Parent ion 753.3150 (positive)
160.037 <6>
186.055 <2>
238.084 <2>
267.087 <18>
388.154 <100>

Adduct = [2M+Na]+
Neutral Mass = 365.1627
Formula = C22H23NO4
Precursor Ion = C44H46N2NaO8+
Fragments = 160.037 C7H7NNaO2+
Smiles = Cc1ccc(C)c(OCC(=O)N(Cc2ccc(O)cc2)Cc2ccco2)c1
Instrument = Bruker timsTOF Pro 2
Collision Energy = 60 eV
Ccs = 274.4
